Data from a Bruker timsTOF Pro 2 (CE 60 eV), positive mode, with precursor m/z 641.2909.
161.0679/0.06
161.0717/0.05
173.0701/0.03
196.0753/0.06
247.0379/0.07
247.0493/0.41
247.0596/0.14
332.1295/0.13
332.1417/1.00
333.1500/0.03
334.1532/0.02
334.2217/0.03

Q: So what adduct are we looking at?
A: [2M+Na]+
Q: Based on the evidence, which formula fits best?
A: C15H23N3O2S
Q: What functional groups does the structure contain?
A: amide, thioether, pyrimidine
Q: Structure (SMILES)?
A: CCCc1cc(O)nc(SC(C)C(=O)NC2CCCC2)n1
